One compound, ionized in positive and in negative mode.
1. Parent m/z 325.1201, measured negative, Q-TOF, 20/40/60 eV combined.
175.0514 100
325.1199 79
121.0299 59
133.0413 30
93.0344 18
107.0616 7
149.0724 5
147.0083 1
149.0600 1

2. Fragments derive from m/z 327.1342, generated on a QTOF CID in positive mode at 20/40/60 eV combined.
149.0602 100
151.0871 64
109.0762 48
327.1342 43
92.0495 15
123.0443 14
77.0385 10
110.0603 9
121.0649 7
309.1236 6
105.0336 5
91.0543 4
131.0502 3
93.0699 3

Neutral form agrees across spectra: 326.1274 from 325.1201 as [M-H]-; 326.1269 from 327.1342 as [M+H]+.
Question: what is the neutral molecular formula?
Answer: C18H18N2O4
Question: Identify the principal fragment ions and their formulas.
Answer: from the [M+H]+ precursor, 151.0871 C8H11N2O+, 149.0602 C9H9O2+, 123.0443 C7H7O2+, 109.0762 C6H9N2+, 92.0495 C6H6N+
Question: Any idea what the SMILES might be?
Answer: N(C(C)=O)c1cccc(NC(=O)Cc2ccc3c(c2)OCCO3)c1
